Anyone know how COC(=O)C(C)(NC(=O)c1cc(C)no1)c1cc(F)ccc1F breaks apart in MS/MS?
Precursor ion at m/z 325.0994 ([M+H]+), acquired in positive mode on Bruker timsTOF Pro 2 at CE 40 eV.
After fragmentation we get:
mz = { 139.036, 171.062, 110.025, 82.030, 127.051, 119.030, 157.047, 167.031, 147.036, 109.045 };
ab = { 100, 53, 21, 9, 8, 7, 5, 4, 3, 3 };
ion = ["C8H5F2+", "C9H9F2O+", "", "", "", "", "C8H7F2O+", "C9H5F2O+", "", "C7H6F+"]
